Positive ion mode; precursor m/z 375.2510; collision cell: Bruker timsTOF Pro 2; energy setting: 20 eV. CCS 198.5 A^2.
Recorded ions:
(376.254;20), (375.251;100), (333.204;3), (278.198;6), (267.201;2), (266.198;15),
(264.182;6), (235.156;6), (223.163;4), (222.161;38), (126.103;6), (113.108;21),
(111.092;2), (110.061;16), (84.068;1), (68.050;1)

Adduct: [M+H]+
Neutral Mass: 374.2430
Precursor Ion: C19H31N6O2+
Fragments: 278.198 C14H24N5O+, 266.198 C13H24N5O+, 264.182 C13H22N5O+, 235.156 C12H19N4O+, 222.161 C12H20N3O+, 126.103 C6H12N3+, 113.108 C6H13N2+, 110.061 C6H8NO+
Formula: C19H30N6O2
Rdbe: 8
Groups: amide; tertiary amine; piperazine; pyrazole
Smiles: Cc1noc(C)c1CN1CCN(C(C)C(=O)Nc2ccnn2C(C)C)CC1
